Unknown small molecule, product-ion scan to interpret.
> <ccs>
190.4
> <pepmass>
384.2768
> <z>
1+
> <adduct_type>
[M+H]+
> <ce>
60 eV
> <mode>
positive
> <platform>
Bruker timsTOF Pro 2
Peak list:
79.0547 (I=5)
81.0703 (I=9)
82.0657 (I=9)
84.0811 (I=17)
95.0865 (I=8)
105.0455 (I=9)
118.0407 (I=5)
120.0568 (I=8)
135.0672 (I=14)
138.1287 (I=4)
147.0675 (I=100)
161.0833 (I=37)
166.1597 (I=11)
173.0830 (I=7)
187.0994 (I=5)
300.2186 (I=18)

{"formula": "C22H33N5O", "smiles": "CCC(C)C(=O)N1CCC(C2CCCN(c3nc(C)cc(C#N)n3)CC2)CC1", "name": "6-methyl-2-{4-[1-(2-methylbutanoyl)piperidin-4-yl]azepan-1-yl}pyrimidine-4-carbonitrile"}
